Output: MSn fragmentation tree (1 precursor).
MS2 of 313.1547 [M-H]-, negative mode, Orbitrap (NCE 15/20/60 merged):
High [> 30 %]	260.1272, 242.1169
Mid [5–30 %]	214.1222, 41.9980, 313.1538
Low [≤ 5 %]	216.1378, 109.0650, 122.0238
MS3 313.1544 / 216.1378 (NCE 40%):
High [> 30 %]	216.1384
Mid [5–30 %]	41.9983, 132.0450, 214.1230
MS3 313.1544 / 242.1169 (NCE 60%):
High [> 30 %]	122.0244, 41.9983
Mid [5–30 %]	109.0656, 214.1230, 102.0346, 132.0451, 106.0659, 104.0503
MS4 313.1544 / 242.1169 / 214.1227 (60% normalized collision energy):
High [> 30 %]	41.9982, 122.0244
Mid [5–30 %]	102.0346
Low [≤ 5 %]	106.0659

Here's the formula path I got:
C18H21N2O3-, minus C4H3NO2 gives C14H18NO-
C18H21N2O3-, minus C3H5NO gives C15H16NO2-, minus CO gives C14H16NO-
{"formula": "C18H22N2O3", "smiles": "N#CCCN(Cc1ccccc1)C(=O)C1CCCCC1C(=O)O"}
